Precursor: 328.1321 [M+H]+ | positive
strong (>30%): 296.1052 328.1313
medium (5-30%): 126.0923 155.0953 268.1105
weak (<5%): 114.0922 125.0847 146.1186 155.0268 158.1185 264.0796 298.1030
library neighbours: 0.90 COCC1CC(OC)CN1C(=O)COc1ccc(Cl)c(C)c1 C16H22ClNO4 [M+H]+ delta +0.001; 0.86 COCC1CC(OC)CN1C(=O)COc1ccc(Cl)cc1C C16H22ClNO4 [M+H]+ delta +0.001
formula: C16H22ClNO4
fragments: 296.1052 C15H19ClNO3+; 268.1105 C14H19ClNO2+; 264.0796 C14H15ClNO2+; 158.1185 C8H16NO2+; 155.0953 C8H13NO2+; 146.1186 C7H16NO2+; 126.0923 C7H12NO+; 114.0922 C6H12NO+
smiles: COCC1CC(OC)CN1C(=O)COc1cccc(Cl)c1C
name: 2-(3-chloro-2-methylphenoxy)-1-[(2S,4R)-4-methoxy-2-(methoxymethyl)pyrrolidin-1-yl]ethan-1-one
instrument: Bruker timsTOF Pro 2
collision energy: 20 eV
ccs: 174.9
